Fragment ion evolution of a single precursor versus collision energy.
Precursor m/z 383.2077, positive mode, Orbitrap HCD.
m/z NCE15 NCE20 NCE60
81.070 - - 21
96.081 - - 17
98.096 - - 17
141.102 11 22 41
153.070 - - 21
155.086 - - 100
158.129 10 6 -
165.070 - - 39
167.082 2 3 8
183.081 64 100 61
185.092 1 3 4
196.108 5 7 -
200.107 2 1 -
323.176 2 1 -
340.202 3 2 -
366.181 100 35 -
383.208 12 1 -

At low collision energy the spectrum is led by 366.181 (C21H24N3O3+); at high energy, 155.086 (C12H11+) takes over.
Ion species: [M+H]+
Major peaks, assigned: 366.181 C21H24N3O3+, 183.081 C13H11O+, 165.070 C13H9+, 158.129 C7H16N3O+, 155.086 C12H11+, 153.070 C12H9+, 141.102 C7H13N2O+, 98.096 C6H12N+
Which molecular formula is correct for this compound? C21H26N4O3
Enter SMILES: NC(=O)NCC1CCCN(C(=O)NCc2ccccc2Oc2ccccc2)C1
Name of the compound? 3-[(carbamoylamino)methyl]-N-[(2-phenoxyphenyl)methyl]piperidine-1-carboxamide
